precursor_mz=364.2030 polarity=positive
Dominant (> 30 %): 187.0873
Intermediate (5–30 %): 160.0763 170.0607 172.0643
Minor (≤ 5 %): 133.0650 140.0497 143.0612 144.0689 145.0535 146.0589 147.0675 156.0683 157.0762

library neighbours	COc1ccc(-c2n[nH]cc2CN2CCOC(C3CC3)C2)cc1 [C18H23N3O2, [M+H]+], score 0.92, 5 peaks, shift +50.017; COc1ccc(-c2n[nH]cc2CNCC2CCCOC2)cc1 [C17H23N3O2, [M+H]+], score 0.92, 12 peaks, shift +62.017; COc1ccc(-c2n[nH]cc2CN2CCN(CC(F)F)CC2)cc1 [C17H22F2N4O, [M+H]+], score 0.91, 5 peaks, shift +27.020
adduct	[M+H]+
formula	C22H25N3O2
smiles	COc1ccc(-c2n[nH]cc2CNCC2CCOC2c2ccccc2)cc1
name	{[3-(4-methoxyphenyl)-1H-pyrazol-4-yl]methyl}({[(2R,3S)-2-phenyloxolan-3-yl]methyl})amine
instrument	Bruker timsTOF Pro 2
collision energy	40 eV
ccs	254.0
